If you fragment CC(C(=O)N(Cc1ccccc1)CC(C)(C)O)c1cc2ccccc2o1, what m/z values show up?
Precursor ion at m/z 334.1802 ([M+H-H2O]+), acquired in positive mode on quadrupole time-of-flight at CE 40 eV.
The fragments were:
91.054 40 = C7H7+, 103.074 5, 129.070 44 = C10H9+, 145.066 100 = C10H9O+
CCS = 185.7
